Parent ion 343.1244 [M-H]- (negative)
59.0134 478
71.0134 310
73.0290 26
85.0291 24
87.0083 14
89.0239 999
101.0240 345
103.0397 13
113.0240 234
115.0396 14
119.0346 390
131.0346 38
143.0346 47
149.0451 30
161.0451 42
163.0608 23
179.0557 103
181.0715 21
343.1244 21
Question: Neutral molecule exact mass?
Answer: 344.1319
Question: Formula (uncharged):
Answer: C12H24O11
Question: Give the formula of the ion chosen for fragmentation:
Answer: C12H23O11-
Question: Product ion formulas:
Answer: 119.0346 C4H7O4-; 101.0240 C4H5O3-; 89.0239 C3H5O3-; 71.0134 C3H3O2-; 59.0134 C2H3O2-
Question: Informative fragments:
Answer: 113.0240 = hexuronic-acid or hexose ring fragment, 59.0134 = acetate or sugar cross-ring ion
Question: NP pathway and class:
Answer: Carbohydrates > Saccharides
Question: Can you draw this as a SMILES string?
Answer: OCC(O)C(O)C(OC1OC(CO)C(O)C(O)C1O)C(O)CO
Question: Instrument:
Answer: Orbitrap ID-X
Question: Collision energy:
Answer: 30% (normalized)
